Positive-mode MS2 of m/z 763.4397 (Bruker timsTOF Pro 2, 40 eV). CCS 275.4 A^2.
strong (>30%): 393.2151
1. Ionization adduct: [2M+Na]+
2. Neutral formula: C22H30N2O3
3. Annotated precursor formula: C44H60N4NaO6+
